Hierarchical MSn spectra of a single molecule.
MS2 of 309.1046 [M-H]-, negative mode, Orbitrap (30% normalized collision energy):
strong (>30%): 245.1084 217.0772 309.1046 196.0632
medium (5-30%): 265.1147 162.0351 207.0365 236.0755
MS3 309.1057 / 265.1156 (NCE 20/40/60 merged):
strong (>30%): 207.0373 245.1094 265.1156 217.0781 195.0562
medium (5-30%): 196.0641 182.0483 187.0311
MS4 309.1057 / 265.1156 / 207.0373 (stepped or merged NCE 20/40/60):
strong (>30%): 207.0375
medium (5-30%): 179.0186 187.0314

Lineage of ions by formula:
C15H15F2N2O3-, minus CO2 gives C14H15F2N2O-, minus C4H10 gives C10H5F2N2O-
FORMULA	C15H16F2N2O3
SMILES	CCCNc1c(F)cc2c(=O)c(C(=O)O)cn(CC)c2c1F
